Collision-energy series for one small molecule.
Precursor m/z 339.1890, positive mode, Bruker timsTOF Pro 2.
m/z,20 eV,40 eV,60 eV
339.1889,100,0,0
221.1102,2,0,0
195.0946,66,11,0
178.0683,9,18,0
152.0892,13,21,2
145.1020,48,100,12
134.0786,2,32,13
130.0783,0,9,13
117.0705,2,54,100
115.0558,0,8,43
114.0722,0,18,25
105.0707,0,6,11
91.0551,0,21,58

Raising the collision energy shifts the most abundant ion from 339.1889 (C18H25F2N2O2+) to 117.0705 (C6H10FO+).
{"adduct": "[M+H]+", "formula": "C18H24F2N2O2", "smiles": "CC(NC(=O)N1CCC(O)(C(F)F)CC1)c1cccc(C2CC2)c1", "name": "N-[1-(3-cyclopropylphenyl)ethyl]-4-(difluoromethyl)-4-hydroxypiperidine-1-carboxamide"}
